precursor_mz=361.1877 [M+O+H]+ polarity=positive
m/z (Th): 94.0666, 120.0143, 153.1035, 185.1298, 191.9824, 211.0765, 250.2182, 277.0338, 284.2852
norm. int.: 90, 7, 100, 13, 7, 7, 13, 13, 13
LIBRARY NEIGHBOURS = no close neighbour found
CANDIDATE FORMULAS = C18H24N4O3 (+1.9 ppm), C14H29FO8 (+2.5 ppm), C16H26F2N4S (+2.6 ppm), C15H31ClF2N2S (-2.7 ppm); 43 CHNOPSFCl formulas within 10 ppm
FORMULA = C18H24N4O3
SMILES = Cn1cc(C2OCCCC2C(=O)N(CCO)Cc2cccnc2)cn1
INSTRUMENT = Bruker timsTOF Pro 2
COLLISION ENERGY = 40 eV
CCS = 187.9
